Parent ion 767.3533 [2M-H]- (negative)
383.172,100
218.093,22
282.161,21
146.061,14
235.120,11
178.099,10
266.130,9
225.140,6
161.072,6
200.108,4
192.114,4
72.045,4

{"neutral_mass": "384.1798", "formula": "C20H24N4O4", "smiles": "CN(Cc1ccc(C(=O)O)cc1)C(=O)C1CCC(=O)N(C)C1c1cnn(C)c1", "name": "4-({N-methyl-1-[1-methyl-2-(1-methyl-1H-pyrazol-4-yl)-6-oxopiperidin-3-yl]formamido}methyl)benzoic acid", "instrument": "Bruker timsTOF Pro 2", "collision_energy": "60 eV", "ccs": "265.0"}
